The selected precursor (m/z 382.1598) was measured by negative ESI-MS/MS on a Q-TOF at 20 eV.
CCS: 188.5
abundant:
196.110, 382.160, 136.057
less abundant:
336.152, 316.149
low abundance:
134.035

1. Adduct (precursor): [M+HCOO]-
2. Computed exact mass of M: 337.1602
3. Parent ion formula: C18H22F2N3O4-
4. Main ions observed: 336.152 C17H20F2N3O2-; 196.110 C9H14N3O2-; 136.057 C8H7FN-
5. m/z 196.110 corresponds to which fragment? C9H14N3O2-
6. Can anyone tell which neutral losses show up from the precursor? CH2O2 (formic acid from the adduct) to 336.152
7. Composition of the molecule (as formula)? C17H21F2N3O2
8. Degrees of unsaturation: 8
9. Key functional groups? lactam, urea, benzene ring, aryl fluoride
10. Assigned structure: C1C(=O)N(C2CC2)CC1CNC(=O)NCCc1ccc(F)cc1F
11. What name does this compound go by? 3-[(1-cyclopropyl-5-oxopyrrolidin-3-yl)methyl]-1-[2-(2,4-difluorophenyl)ethyl]urea
